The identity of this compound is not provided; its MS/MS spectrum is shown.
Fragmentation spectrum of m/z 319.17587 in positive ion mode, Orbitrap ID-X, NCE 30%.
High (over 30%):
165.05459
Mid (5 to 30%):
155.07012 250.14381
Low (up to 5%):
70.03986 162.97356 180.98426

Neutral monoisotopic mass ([M+H]+): 319.17587 - 1.0073 = 318.1686 Da
Candidate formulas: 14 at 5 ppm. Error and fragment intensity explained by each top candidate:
C11H23ClN8O +0.8 ppm, 96%
C14H24F2N4S -1.2 ppm, 96%
C16H22N4O3 -1.9 ppm, 96%
Tied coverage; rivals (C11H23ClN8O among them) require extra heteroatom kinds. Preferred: C16H22N4O3, -1.9 ppm, RDBE 8.
Fragment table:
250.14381 C14H20NO3+, loss of C2H3N3
165.05459 C9H9O3+, loss of C7H14N4
Answer: C16H22N4O3, COc1cc(OC)cc(C(=O)NC(Cn2nccn2)C(C)C)c1
